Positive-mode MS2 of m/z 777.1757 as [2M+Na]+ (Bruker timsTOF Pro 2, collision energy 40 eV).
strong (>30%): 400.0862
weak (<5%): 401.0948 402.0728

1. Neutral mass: 377.0946
2. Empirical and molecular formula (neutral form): C19H15N5O2S
